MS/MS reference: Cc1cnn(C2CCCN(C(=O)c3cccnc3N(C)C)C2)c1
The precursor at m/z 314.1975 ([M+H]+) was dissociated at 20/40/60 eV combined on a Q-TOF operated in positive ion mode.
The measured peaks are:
78.034 -- 65 "C5H4N+",
92.049 -- 80 "C6H6N+",
93.044 -- 52 "C5H5N2+",
94.066 -- 51 "C6H8N+",
104.050 -- 56 "C7H6N+",
121.077 -- 125 "C7H9N2+",
149.072 -- 1000 "C8H9N2O+",
314.197 -- 100
